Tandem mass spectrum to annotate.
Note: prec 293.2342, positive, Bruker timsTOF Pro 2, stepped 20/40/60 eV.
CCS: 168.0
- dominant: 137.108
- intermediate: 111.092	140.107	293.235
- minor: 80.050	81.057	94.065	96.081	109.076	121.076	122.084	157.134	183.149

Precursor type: [M+H]+
Formula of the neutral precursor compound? C16H28N4O
Which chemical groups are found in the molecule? amide, tertiary amine, piperidine, pyrazole
Give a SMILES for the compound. Cc1c(C(C)NC(=O)CC2CCN(C)CC2)c(C)nn1C
